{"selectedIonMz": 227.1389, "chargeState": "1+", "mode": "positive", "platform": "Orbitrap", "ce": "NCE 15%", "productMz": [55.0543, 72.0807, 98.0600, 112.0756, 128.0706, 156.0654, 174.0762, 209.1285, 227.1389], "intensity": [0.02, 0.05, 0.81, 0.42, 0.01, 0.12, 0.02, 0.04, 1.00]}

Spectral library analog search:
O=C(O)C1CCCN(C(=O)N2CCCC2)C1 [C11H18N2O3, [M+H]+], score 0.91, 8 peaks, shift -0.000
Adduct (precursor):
[M+H]+
Elemental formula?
C11H18N2O3
Peak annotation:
209.1285 C11H17N2O2+; 156.0654 C7H10NO3+; 112.0756 C6H10NO+; 98.0600 C5H8NO+; 72.0807 C4H10N+
Loss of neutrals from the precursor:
H2O (water) to 209.1285; C4H9N (pyrrolidine) to 156.0654
Best-matching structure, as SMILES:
OC(=O)C1CCN(C(=O)N2CCCC2)CC1
Which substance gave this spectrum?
1-(pyrrolidine-1-carbonyl)piperidine-4-carboxylic acid
